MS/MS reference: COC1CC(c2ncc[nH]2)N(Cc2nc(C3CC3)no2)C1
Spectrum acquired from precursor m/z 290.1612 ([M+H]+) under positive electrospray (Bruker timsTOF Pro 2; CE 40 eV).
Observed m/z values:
Abundant [above 30% of base peak]: 80.050
Less abundant [5-30%]: 95.061 / 190.098 / 112.076 / 222.124 / 69.045 / 119.061 / 107.061
CCS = 167.8
